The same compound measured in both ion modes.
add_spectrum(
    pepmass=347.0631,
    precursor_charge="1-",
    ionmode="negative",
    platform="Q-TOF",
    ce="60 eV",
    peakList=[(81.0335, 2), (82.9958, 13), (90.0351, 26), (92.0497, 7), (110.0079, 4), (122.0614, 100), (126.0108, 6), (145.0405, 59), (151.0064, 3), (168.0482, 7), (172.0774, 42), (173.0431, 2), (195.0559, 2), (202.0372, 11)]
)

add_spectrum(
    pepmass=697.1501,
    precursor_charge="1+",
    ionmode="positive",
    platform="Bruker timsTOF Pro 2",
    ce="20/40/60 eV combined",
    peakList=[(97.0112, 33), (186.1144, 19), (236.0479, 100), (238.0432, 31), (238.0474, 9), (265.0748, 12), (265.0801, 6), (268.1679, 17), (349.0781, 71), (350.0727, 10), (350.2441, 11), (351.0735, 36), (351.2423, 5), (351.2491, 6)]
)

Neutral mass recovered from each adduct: 348.0704 from 347.0631 as [M-H]-, 348.0714 from 697.1501 as [2M+H]+.
FORMULA	C17H17ClN2O2S
FRAGMENTS	from the [M-H]- precursor, 172.0774 C11H10NO-; 145.0405 C8H5N2O-; 92.0497 C6H6N-; 90.0351 C6H4N-; 82.9958 C4H3S-
NAME	2-chloro-5-(2-methylcyclopropaneamido)-N-[(thiophen-2-yl)methyl]benzamide
SMILES	CC1CC1C(=O)Nc1ccc(Cl)c(C(=O)NCc2cccs2)c1
